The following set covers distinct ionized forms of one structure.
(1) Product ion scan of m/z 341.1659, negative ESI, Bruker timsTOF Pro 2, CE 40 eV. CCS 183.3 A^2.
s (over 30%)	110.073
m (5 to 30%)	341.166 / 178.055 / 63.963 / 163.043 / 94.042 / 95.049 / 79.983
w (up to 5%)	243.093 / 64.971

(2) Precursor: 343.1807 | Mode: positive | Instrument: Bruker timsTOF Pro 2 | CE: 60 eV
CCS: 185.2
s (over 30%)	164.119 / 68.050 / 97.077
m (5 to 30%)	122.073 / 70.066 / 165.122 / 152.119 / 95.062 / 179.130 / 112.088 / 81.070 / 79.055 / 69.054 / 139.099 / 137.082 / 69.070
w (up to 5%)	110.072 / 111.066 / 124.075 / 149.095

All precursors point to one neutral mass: 342.1732 from 341.1659 as [M-H]-, 342.1734 from 343.1807 as [M+H]+.
- What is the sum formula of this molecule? C15H26N4O3S
- Product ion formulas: from the [M+H]+ precursor, 164.119 C9H14N3+, 152.119 C8H14N3+, 122.073 C6H8N3+, 70.066 C4H8N+, 68.050 C4H6N+
- Deduced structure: CC(C)c1nc2n(n1)CCCC2NS(=O)(=O)CC1CCOCC1
